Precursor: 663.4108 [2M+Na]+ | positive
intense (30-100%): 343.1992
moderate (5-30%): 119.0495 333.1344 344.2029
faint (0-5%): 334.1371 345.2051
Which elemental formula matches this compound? C18H28N2O3
Annotation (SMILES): COc1ccc(CCC(C)NC(=O)NC2CCC(O)CC2)cc1
Instrument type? Bruker timsTOF Pro 2
Collision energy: 20/40/60 eV combined
Collision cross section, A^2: 251.1
